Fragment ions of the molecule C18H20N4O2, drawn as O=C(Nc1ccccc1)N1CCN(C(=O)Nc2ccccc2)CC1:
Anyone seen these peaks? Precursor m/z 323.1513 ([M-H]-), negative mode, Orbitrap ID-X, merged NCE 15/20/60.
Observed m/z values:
204.1130(100)
92.0499(12)
118.0291(10)
41.9980(7) CNO-
81.0451(3) C4H5N2-
